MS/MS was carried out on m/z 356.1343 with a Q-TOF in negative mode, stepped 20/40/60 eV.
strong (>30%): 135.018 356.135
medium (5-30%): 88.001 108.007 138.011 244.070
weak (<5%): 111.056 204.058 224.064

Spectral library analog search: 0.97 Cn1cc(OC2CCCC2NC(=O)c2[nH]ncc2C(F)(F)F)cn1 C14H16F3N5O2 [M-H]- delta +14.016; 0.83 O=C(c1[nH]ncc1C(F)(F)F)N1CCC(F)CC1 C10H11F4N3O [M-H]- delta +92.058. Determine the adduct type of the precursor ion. [M-H]-. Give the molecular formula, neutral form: C15H18F3N5O2. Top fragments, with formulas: 244.070 C10H9F3N3O-; 224.064 C10H8F2N3O-; 204.058 C10H7FN3O-; 138.011 C5HFN3O-; 135.018 C4H2F3N2-; 111.056 C5H7N2O-. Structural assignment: CCn1cc(OC2CCCC2NC(=O)c2[nH]ncc2C(F)(F)F)cn1.
